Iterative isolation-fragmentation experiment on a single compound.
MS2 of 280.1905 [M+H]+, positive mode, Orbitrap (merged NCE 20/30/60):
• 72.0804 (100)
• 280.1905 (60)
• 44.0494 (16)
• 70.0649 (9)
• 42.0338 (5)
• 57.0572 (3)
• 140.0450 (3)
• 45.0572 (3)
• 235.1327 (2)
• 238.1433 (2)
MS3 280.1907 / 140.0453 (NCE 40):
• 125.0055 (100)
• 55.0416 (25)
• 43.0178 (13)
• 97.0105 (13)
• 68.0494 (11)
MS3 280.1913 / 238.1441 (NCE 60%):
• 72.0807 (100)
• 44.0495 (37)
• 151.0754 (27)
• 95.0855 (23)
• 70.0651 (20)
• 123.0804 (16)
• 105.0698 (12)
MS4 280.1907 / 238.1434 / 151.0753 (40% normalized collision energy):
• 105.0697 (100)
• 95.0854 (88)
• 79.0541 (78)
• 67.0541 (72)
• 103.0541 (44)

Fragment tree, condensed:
C16H26NO3+, minus C3H6 gives C13H20NO3+, minus C4H9NO gives C9H11O2+
formula	C16H25NO3
class	Monoterpenoids
name	Moxisylyte
smiles	CC(=O)Oc1cc(C(C)C)c(OCCN(C)C)cc1C
